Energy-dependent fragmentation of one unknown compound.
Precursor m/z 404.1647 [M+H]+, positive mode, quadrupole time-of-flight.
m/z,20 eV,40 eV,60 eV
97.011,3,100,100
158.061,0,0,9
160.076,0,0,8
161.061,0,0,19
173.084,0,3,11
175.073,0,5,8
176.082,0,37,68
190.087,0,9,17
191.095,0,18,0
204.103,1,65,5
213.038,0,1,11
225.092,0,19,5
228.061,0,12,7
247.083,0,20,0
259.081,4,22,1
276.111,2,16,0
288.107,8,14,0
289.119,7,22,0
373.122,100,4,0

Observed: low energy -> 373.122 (C19H21N2O4S+) base peak; high energy -> 97.011 (C5H5S+) base peak.
{"formula": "C20H25N3O4S", "smiles": "CNC(=O)NC(=O)CCN1CCc2cc(OC)c(OC)cc2C1c1cccs1"}
